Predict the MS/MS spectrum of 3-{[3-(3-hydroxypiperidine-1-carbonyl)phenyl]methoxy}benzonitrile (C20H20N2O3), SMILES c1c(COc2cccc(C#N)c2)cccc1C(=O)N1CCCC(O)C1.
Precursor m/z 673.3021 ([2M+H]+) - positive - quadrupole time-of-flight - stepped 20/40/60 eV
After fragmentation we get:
m/z = 84.081, i = 39, assignment = C5H10N+ / m/z = 236.071, i = 563, assignment = C15H10NO2+ / m/z = 319.144, i = 116, assignment = C20H19N2O2+ / m/z = 337.155, i = 999, assignment = C20H21N2O3+
Ion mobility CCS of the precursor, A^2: 249.8
